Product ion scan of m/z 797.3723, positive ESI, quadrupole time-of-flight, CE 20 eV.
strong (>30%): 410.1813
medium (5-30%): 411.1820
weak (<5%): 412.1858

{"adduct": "[2M+Na]+", "formula": "C19H25N5O4", "rdbe": "10"}
